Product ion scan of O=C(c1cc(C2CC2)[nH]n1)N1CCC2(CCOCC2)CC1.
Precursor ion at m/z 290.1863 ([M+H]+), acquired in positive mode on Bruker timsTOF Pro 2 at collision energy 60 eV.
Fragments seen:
m/z=77.0392, I=84 / m/z=79.0178, I=3 / m/z=80.0502, I=7 / m/z=135.0561, I=100 / m/z=156.1392, I=10
